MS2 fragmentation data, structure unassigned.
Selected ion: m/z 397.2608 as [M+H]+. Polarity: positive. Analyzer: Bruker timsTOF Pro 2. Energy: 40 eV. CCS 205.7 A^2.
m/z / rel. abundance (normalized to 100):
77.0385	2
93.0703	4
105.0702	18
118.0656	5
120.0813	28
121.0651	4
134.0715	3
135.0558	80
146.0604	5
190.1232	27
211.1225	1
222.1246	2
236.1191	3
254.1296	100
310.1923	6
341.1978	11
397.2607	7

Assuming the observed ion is [M+H]+, M is 397.2608 - 1.0073 = 396.2535 Da.
How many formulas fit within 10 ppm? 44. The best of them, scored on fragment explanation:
C20H33FN4O3 -0.4 ppm, 60%
C23H32N4O2 +2.5 ppm, 100%
C18H33ClN8 +4.7 ppm, 59%
C20H36N4O2S -6.0 ppm, 60%
C16H29FN10O +6.4 ppm, 65%
Top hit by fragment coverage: C23H32N4O2 [+2.5 ppm, RDBE 10]
Fragment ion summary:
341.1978 C19H25N4O2+, loss of butene (C4H8)
310.1923 C19H24N3O+, loss of C4H9NO
254.1296 C15H16N3O+, loss of C8H17NO
190.1232 C12H16NO+, loss of C11H17N3O
146.0604 C9H8NO+, loss of C14H25N3O
135.0558 C7H7N2O+, loss of C16H26N2O
120.0813 C8H10N+, loss of C15H23N3O2
118.0656 C8H8N+, loss of C15H25N3O2
105.0702 C8H9+, loss of C15H24N4O2
Answer: C23H32N4O2, CC(C)(C)n1nc(C(=O)NCc2ccccc2CN2CCC(O)C2)cc1C1CC1
